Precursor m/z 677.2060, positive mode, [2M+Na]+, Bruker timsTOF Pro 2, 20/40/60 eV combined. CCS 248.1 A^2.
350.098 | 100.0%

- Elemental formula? C16H16F3NO3
- Assigned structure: O=C(O)C1CC2CCC1N(C(=O)c1ccc(C(F)F)cc1F)C2
